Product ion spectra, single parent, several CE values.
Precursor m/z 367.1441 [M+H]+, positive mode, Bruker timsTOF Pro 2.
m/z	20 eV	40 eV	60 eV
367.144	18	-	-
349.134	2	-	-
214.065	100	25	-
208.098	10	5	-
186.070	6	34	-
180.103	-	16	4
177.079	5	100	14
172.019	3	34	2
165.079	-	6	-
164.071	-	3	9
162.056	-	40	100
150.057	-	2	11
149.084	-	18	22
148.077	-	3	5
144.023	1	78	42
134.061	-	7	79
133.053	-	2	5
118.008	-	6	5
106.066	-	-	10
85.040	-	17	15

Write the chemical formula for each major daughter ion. 186.070 C7H12N3OS+, 180.103 C10H14NO2+, 162.056 C9H8NO2+, 144.023 C4H6N3OS+, 134.061 C8H8NO+
Which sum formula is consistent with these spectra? C16H22N4O4S
Predicted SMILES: CCCn1c(O)nnc1SC(C)C(=O)Nc1ccc(OC)c(OC)c1
Proper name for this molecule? N-(3,4-dimethoxyphenyl)-2-[(5-hydroxy-4-propyl-4H-1,2,4-triazol-3-yl)sulfanyl]propanamide
